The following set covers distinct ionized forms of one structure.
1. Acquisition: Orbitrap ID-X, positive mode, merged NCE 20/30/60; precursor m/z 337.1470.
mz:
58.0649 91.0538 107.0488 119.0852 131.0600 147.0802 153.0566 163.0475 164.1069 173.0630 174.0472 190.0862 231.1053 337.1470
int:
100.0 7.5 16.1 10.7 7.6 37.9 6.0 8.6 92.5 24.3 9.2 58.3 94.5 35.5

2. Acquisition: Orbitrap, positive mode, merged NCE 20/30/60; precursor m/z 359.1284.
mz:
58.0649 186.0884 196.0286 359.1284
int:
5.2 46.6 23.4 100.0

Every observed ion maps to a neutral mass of 336.1397 from 337.1470 as [M+H]+, 336.1392 from 359.1284 as [M+Na]+.
Formula	C16H18F2N4O2
Fragments	from the [M+Na]+ precursor, 186.0884 C10H13NNaO+, 58.0649 C3H8N+
Name	N-[1-(2,2-difluoroethyl)-1H-pyrazol-3-yl]-3-methyl-2,3,4,5-tetrahydro-1,4-benzoxazepine-4-carboxamide
Smiles	CC1COc2ccccc2CN1C(=O)Nc1ccn(CC(F)F)n1
